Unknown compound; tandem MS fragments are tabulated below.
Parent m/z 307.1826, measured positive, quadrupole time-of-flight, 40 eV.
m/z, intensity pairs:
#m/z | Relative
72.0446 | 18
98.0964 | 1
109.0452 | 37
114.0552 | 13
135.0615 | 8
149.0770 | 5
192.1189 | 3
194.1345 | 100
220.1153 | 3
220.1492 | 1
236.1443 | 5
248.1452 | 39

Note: [M+H]+ assumed; M = 307.1826 - 1.0073 = 306.1753 Da.
Only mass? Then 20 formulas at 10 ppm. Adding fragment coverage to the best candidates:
C17H23FN2O2 +3.2 ppm, 90%
C7H21F3N8O2 +4.5 ppm, 60%
C10H20F2N8O +8.2 ppm, 87%
C12H21F3N6 -8.7 ppm, 59%
C12H26N4O3S +9.0 ppm, 77%
Top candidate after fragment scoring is C17H23FN2O2 at +3.2 ppm with RDBE 7.
Here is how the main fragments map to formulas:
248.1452 C15H19FNO+, loss of C2H5NO
236.1443 C14H19FNO+, loss of C3H5NO
194.1345 C12H17FN+, loss of C5H7NO2
192.1189 C12H15FN+, loss of C5H9NO2
149.0770 C10H10F+, loss of C7H14N2O2
135.0615 C9H8F+, loss of C8H16N2O2
114.0552 C5H8NO2+, loss of C12H16FN
109.0452 C7H6F+, loss of C10H18N2O2; fluorobenzyl
72.0446 C3H6NO+, loss of C14H18FNO
Fragmentation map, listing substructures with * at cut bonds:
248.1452 *CCC(=O)N1CCC(Cc2ccc(F)cc2)CC1
236.1443 *CC(=O)N1CCC(Cc2ccc(F)cc2)CC1
194.1345 *N1CCC(Cc2ccc(F)cc2)CC1
192.1189 *N1CCC(Cc2ccc(F)cc2)CC1
Structure: CC(=O)NCCC(=O)N1CCC(Cc2ccc(F)cc2)CC1 (C17H23FN2O2).
